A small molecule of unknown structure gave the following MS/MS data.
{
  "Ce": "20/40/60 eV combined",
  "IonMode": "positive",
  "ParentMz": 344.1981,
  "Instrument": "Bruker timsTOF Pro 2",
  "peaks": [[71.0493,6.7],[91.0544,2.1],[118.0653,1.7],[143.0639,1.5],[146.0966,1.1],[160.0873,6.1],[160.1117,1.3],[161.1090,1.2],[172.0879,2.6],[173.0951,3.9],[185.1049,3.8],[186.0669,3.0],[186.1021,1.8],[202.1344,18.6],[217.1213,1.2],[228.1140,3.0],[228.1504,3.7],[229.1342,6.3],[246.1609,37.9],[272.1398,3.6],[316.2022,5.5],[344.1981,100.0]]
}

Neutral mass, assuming [M+H]+: 344.1981 - 1.0073 = 343.1908 Da.
Accurate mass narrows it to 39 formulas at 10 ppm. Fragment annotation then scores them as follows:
C17H30NO4P -1.2 ppm, 94%
C18H30ClNO3 -1.7 ppm, 91%
C19H25N3O3 +3.6 ppm, 99%
C12H22FN9O2 +8.1 ppm, 94%
Best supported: C19H25N3O3, mass error +3.6 ppm, RDBE 9.
Breaking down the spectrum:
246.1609 C14H20N3O+, loss of C5H6O2
229.1342 C14H17N2O+, loss of C5H9NO2
202.1344 C12H16N3+, loss of C7H10O3
160.0873 C9H10N3+, loss of C10H16O3
71.0493 C4H7O+, loss of C15H19N3O2
Give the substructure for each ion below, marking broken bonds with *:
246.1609 *Nc1cc(-c2ccc(CCC)cc2)nn1CCO
229.1342 *c1cc(-c2ccc(CCC)cc2)nn1CCO
202.1344 *Nc1cc(-c2ccc(CCC)cc2)nn1*
71.0493 *C1CCCO1
The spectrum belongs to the C19H25N3O3 compound CCCc1ccc(-c2cc(NC(=O)C3CCCO3)n(CCO)n2)cc1.
Stereoisomers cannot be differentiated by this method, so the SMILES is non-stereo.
